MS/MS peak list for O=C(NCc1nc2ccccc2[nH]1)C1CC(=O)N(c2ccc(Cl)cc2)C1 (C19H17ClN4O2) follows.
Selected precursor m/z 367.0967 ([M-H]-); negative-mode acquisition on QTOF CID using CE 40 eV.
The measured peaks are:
98.0257 : 100 C4H4NO2-; 110.0256 : 61 C5H4NO2-; 126.0119 : 15 C6H5ClN-; 146.0726 : 5 C8H8N3-; 228.0779 : 6 C12H10N3O2-; 240.0780 : 3 C13H10N3O2-
Ion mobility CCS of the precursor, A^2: 194.9
